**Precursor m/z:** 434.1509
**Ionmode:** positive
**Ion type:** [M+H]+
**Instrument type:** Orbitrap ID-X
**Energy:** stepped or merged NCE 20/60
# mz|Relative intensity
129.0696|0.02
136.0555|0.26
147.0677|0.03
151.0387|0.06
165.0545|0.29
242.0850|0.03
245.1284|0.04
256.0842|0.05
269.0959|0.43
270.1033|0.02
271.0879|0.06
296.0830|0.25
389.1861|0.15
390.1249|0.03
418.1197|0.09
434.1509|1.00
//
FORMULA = C24H20FN3O4
SMILES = COc1ccc(C(=O)Nc2ccc3nc(C)n(-c4ccc(F)cc4)c(=O)c3c2)c(OC)c1
